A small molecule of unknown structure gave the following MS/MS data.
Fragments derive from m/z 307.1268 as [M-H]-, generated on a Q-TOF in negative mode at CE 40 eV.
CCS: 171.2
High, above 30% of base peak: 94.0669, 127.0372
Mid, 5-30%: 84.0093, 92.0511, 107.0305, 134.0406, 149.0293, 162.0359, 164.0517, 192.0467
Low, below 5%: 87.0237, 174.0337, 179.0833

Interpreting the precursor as [M-H]- gives M = 307.1268 + 1.0073, i.e. 308.1341 Da.
formula_candidates=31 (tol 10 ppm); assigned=C16H18F2N2O2; error=+1.4 ppm; rdbe=8
Can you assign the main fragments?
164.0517 C9H7FNO-, loss of C7H10FNO
127.0372 C7H5F2-, loss of C9H12N2O2
107.0305 C7H4F-, loss of C9H13FN2O2
92.0511 C6H6N-, loss of C10H11F2NO2
84.0093 C3H2NO2-, loss of C13H15F2N
Annotation: N#CC1(C(=O)NCC(O)Cc2ccc(F)cc2F)CCCC1, C16H18F2N2O2
